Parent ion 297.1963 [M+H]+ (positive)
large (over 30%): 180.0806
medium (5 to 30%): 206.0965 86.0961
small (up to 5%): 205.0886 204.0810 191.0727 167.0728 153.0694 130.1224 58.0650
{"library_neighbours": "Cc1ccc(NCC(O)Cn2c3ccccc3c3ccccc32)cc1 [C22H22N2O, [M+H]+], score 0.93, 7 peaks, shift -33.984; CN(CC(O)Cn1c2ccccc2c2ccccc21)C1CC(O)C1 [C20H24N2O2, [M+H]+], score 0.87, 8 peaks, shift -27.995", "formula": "C19H24N2O", "fragments": "206.0965 C15H12N+; 191.0727 C14H9N+; 180.0806 C13H10N+; 86.0961 C5H12N+; 58.0650 C3H8N+", "smiles": "CCN(CC)CC(O)Cn1c2ccccc2c2ccccc21", "instrument": "Orbitrap ID-X", "collision_energy": "60% (normalized)"}
